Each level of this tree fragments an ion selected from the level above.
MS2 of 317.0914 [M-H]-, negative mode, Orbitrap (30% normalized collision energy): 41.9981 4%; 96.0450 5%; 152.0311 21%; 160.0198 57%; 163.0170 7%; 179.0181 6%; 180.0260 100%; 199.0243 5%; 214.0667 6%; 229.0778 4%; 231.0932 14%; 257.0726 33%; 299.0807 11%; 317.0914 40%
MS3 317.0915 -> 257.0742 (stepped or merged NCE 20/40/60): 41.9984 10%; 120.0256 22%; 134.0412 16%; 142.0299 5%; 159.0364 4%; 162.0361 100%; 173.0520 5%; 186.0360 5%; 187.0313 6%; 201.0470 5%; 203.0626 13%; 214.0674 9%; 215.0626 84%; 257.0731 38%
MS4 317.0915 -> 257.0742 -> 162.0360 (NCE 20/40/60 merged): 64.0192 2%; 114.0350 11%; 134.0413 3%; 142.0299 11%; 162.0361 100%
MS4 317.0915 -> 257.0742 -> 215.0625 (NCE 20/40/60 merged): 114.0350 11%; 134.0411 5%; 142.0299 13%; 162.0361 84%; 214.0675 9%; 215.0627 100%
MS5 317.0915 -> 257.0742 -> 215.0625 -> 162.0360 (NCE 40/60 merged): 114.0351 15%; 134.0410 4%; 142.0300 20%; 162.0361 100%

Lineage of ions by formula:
C14H13F4N2O2- -(F3H3)-> C14H10FN2O2- -(C5H5NO)-> C9H5FNO-
C14H13F4N2O2- -(F3H3)-> C14H10FN2O2- -(C2H2O)-> C12H8FN2O- -(C3H3N)-> C9H5FNO-
1. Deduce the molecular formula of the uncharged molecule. C14H14F4N2O2
2. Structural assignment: C1CCC(C(=O)NCc2ccc(F)cc2C(F)(F)F)NC1=O
